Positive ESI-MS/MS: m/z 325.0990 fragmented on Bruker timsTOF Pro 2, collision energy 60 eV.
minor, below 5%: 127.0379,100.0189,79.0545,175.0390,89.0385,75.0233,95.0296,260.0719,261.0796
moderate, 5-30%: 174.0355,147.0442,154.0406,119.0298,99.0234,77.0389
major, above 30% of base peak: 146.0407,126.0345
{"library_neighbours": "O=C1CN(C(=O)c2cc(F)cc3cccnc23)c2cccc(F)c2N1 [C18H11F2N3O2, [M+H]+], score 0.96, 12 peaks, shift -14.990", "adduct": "[M+H]+", "candidate_formulas": "C18H13FN2O3 (+2.2 ppm), C18H16N2O2S (-4.7 ppm), C16H13ClN6 (+8.3 ppm); 74 CHNOPSFCl formulas within 10 ppm", "formula": "C18H13FN2O3", "diagnostic_ions": "77.0389 = phenyl", "name": "2-[3-(6-fluoroquinoline-8-amido)phenyl]acetic acid", "smiles": "O=C(O)Cc1cccc(NC(=O)c2cc(F)cc3cccnc23)c1"}
